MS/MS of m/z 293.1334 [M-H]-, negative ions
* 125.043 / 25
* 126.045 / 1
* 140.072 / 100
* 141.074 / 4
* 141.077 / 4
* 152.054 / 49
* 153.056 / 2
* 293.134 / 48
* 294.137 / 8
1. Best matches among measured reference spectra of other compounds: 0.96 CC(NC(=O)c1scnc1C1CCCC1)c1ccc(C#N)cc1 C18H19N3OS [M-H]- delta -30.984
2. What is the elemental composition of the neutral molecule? C15H22N2O2S
3. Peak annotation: 152.054 C8H10NS-; 140.072 C7H10NO2-
4. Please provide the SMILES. O=C(NCC(O)C1CCC1)c1scnc1C1CCCC1
5. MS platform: Bruker timsTOF Pro 2
6. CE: 20 eV
7. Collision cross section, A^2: 175.1
